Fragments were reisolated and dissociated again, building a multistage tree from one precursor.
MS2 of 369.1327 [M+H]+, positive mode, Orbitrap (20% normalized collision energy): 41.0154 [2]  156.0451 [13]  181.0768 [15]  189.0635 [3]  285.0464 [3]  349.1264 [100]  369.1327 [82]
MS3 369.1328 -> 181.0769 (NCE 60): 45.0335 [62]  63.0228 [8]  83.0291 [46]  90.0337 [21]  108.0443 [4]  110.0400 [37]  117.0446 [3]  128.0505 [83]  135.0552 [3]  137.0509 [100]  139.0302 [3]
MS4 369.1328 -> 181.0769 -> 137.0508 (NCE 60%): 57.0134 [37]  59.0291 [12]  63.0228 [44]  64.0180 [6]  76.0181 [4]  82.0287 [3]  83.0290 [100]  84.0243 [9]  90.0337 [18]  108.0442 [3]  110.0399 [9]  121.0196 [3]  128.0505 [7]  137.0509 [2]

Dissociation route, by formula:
C17H17F4N4O+ -(C8H7F3N2)-> C9H10FN2O+ -(C2H4O)-> C7H6FN2+
{"formula": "C17H16F4N4O", "smiles": "Cc1cnc(C(=O)N2CCN(c3ccc(C(F)(F)F)cn3)CC2)c(F)c1"}
